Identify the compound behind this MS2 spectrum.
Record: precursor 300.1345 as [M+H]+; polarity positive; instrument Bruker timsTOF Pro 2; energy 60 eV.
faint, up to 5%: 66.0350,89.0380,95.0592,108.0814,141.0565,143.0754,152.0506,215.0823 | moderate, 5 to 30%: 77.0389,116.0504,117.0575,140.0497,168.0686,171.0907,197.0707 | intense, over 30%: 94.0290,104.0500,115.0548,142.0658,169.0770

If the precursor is [M+H]+, then M = 300.1345 - 1.0073 = 299.1272 Da.
32 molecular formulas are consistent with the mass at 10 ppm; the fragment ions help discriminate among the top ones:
C16H17N3O3 +0.8 ppm, 98%
C9H14FN9O2 +5.9 ppm, 100%
C14H14FN7 -7.5 ppm, 98%
C12H13N9O +9.8 ppm, 98%
While C16H17N3O3 and C9H14FN9O2 explain an equal share of the peaks, the assignment goes to C16H17N3O3 (+0.8 ppm, RDBE 10).
Consistent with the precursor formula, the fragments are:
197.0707 C12H9N2O+, loss of C4H9NO2
171.0907 C11H11N2+, loss of C5H7NO3
169.0770 C11H9N2+, loss of C5H9NO3
168.0686 C11H8N2+, loss of C5H10NO3
152.0506 C11H6N+, loss of C5H12N2O3
140.0497 C10H6N+, loss of C6H12N2O3
94.0290 C5H4NO+, loss of C11H14N2O2
77.0389 C6H5+, loss of C10H13N3O3; phenyl
66.0350 C4H4N+, loss of C12H14N2O3
Spectrum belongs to 2-[N-methyl-1-(4-methyl-2-phenylpyrimidin-5-yl)formamido]propanoic acid (C16H17N3O3); structure given as Cc1nc(-c2ccccc2)ncc1C(=O)N(C)C(C)C(=O)O.
